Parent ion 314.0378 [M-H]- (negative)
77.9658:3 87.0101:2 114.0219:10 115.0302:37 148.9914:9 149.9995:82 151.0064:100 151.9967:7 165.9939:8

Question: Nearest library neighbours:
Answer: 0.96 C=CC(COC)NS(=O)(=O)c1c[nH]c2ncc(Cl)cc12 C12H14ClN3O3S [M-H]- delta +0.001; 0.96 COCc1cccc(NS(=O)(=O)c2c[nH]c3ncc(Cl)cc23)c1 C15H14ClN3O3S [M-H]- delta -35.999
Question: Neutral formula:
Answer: C12H14ClN3O3S
Question: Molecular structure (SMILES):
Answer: CC1(O)CC(NS(=O)(=O)c2c[nH]c3ncc(Cl)cc23)C1
Question: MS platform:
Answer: Bruker timsTOF Pro 2
Question: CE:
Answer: 60 eV
Question: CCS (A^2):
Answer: 166.1
